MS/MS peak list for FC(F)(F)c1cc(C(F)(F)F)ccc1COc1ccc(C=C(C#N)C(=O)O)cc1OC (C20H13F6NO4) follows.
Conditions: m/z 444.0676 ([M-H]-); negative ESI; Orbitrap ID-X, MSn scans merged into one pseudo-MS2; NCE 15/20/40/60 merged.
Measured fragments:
400.0758:999[C19H12F6NO2-] 158.0610:591[C10H8NO-] 213.0140:483[C8H3F6-] 186.0558:391[C11H8NO2-] 144.0453:308[C9H6NO-] 128.0505:246[C9H6N-] 173.0481:201[C10H7NO2-] 385.0529:162 172.0401:128[C10H6NO2-] 193.0077:104[C8H2F5-] 173.0017:99[C8HF4-] 152.9956:90 160.0403:88[C9H6NO2-] 159.0324:53[C9H5NO2-] 174.0559:48[C10H8NO2-] 340.0555:38[C17H8F6N-] 157.0533:37[C10H7NO-] 227.0296:29[C9H5F6-] 93.0344:28[C6H5O-] 131.0375:26
